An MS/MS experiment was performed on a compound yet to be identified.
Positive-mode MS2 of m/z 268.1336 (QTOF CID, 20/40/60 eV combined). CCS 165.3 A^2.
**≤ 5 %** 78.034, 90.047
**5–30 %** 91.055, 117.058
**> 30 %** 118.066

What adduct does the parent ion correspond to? [M+H]+. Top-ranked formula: C17H17NO2. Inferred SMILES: C1CC(OC(=O)c2ccc(CC)cc2)c2ncccc21. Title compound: 5H,6H,7H-cyclopenta[b]pyridin-7-yl 4-ethylbenzoate.
